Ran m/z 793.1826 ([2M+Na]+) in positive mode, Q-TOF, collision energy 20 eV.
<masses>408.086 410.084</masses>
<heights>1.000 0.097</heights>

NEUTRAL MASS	385.0959
FORMULA	C18H18F3NO3S
